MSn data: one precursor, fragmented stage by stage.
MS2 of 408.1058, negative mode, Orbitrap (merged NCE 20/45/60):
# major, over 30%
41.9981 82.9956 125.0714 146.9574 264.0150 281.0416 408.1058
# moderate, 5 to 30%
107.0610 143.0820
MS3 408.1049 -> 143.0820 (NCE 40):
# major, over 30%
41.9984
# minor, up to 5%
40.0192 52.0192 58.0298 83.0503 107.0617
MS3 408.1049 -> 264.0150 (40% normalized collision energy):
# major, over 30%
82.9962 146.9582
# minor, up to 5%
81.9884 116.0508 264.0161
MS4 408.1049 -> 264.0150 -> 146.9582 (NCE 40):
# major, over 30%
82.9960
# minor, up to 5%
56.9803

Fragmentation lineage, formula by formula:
C18H22N3O4S2- -(C12H11NO2S2)-> C6H11N2O2-
C18H22N3O4S2- -(C6H12N2O2)-> C12H10NO2S2- -(C8H7N)-> C4H3O2S2-
adduct	[M-H]-
formula	C18H23N3O4S2
smiles	CC(NC(=O)CCCCC(N)=O)c1ccccc1NS(=O)(=O)c1cccs1
